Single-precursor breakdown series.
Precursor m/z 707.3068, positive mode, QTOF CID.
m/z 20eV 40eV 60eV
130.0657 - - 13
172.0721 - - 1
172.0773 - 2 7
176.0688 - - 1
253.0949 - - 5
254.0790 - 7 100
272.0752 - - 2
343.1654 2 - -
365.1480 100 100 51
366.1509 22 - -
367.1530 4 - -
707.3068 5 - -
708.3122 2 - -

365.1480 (C19H22N2NaO4+) dominates at low energy and 254.0790 (C13H13NNaO3+) at high energy.
Adduct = [2M+Na]+
Formula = C19H22N2O4
Smiles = CC(=O)N1C=Cc2ccccc2C1CC(=O)NC1(C(=O)O)CCCC1
